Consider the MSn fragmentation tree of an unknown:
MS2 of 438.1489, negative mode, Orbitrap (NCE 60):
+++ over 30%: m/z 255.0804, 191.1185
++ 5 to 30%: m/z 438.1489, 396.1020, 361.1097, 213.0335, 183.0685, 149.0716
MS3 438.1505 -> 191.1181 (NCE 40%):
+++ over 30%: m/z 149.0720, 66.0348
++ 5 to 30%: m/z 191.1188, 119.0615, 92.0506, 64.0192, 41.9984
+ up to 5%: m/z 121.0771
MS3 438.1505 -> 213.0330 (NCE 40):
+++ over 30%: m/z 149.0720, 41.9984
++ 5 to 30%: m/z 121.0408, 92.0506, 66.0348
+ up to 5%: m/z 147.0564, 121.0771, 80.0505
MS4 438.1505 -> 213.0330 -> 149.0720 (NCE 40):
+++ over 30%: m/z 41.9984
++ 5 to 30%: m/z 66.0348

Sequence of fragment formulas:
C23H24N3O4S- -(C12H9NO3S)-> C11H15N2O-
C23H24N3O4S- -(C15H15NO)-> C8H9N2O3S- -(O2S)-> C8H9N2O-
Adduct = [M-H]-
Formula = C23H25N3O4S
Name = 1-OXO-N-(4-PHENOXYPHENYL)-2-(PROPAN-2-YL)-1H,2H,3H,4H,5H-PYRROLO[1,2-A][1,4]DIAZEPINE-8-SULFONAMIDE
Smiles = CC(C)N1CCCn2cc(S(=O)(=O)Nc3ccc(Oc4ccccc4)cc3)cc2C1=O
